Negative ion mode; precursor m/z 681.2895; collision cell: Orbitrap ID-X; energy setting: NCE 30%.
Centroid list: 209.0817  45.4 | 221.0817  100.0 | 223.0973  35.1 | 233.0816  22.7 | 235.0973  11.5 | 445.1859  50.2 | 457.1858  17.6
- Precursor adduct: [M-H]-
- What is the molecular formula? C37H46O12
- Give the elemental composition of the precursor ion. C37H45O12-
- Calc. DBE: 15
- Name: Agrimol B
- Output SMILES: CCCC(=O)c1c(O)c(Cc2c(O)c(Cc3c(O)c(C)c(OC)c(C(=O)CCC)c3O)c(O)c(C(=O)C(C)CC)c2O)c(O)c(C)c1OC
